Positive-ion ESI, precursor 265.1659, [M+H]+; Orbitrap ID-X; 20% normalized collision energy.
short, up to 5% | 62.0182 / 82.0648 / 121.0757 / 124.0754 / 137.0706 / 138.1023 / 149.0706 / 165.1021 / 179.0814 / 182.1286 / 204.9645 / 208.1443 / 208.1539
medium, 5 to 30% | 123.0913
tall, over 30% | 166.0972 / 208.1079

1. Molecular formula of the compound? C13H20N4O2
2. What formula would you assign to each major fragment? 208.1079 C10H14N3O2+; 182.1286 C9H16N3O+; 166.0972 C8H12N3O+; 123.0913 C7H11N2+
3. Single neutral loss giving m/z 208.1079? C3H7N
4. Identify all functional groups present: urea, piperidine
5. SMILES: o1nc(CC2CCN(C(=O)NC3CC3)CC2)nc1C
